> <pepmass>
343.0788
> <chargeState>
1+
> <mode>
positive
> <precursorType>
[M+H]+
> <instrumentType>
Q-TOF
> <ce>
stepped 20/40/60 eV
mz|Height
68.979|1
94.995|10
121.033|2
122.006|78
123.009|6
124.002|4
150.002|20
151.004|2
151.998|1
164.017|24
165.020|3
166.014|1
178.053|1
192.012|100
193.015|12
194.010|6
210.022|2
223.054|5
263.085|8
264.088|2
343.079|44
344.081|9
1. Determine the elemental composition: C14H18N2O4S2
2. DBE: 7
3. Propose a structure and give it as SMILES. Cc1oc(-c2cccs2)nc1C(=O)N(C)C(C)CS(C)(=O)=O
